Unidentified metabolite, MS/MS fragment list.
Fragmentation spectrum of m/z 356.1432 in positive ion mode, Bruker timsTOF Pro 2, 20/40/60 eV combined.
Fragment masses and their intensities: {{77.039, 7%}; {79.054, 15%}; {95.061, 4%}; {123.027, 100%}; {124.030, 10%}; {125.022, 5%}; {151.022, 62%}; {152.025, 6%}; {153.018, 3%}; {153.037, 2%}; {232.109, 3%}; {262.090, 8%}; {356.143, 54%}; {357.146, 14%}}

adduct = [M+H]+
formula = C19H21N3O2S
groups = amide, pyridine, piperidine, thiophene
smiles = c1csc(C(=O)N2CCC(C(=O)Nc3ccccn3)CC2)c1C1CC1
